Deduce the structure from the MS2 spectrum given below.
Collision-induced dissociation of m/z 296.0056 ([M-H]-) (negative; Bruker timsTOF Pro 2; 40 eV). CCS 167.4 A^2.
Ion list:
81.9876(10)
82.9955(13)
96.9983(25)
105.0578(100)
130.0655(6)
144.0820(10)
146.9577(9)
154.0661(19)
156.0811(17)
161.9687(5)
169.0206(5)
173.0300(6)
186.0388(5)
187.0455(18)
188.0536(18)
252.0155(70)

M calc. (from [M-H]-): 296.0056 + 1.0073 = 297.0129 Da
Against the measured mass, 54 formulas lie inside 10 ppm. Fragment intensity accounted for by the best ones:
C12H11NO4S2 -0.2 ppm, 100%
C10H11ClF2NO3P -1.5 ppm, 92%
C9H12FNO5S2 -4.1 ppm, 95%
C8H10F2N3O3PS -6.7 ppm, 90%
C9H10ClF2N3O2S -7.3 ppm, 89%
Since C12H11NO4S2 explains more fragment intensity than any rival, it was chosen (-0.2 ppm, RDBE 8).
Observed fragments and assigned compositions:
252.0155 C11H10NO2S2-, loss of carbon dioxide (CO2)
169.0206 C7H7NO2S-, loss of C5H3O2S
161.9687 C4H4NO2S2-, loss of C8H6O2
146.9577 C4H3O2S2-, loss of C8H7NO2
82.9955 C4H3S-, loss of C8H7NO4S
81.9876 C4H2S-, loss of C8H8NO4S
Which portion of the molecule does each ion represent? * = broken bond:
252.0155 *c1c(C)cccc1NS(=O)(=O)c1ccsc1
169.0206 *c1c(C)cccc1NS(*)(=O)=O
161.9687 *NS(=O)(=O)c1ccsc1
146.9577 *S(=O)(=O)c1ccsc1
We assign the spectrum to 2-methyl-6-(thiophene-3-sulfonamido)benzoic acid, formula C12H11NO4S2, SMILES O=S(=O)(Nc1cccc(C)c1C(=O)O)c1ccsc1.
